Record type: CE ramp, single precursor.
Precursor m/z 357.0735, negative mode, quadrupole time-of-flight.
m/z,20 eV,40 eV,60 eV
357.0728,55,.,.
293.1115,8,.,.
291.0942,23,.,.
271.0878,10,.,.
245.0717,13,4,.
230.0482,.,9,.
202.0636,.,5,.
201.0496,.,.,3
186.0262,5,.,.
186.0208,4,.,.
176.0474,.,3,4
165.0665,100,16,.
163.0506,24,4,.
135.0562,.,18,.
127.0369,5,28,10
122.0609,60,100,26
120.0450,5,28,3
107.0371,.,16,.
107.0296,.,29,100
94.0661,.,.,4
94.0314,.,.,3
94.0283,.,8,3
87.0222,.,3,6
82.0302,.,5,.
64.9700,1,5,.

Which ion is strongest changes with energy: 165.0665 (C8H9N2O2-) at the low end, 107.0296 (C7H4F-) at the high end.
adduct: [M-H]-
fragments: 291.0942 C15H13F2N2O2-; 245.0717 C13H10FN2O2-; 165.0665 C8H9N2O2-; 135.0562 C7H7N2O-; 127.0369 C7H5F2-; 122.0609 C7H8NO-; 120.0450 C7H6NO-; 107.0296 C7H4F-
formula: C15H16F2N2O4S
smiles: Cc1cc(F)c(C(=O)N2CC3(C2)C(C(N)=O)CCS3(=O)=O)c(F)c1
name: 2-(2,6-difluoro-4-methylbenzoyl)-5,5-dioxo-5lambda6-thia-2-azaspiro[3.4]octane-8-carboxamide
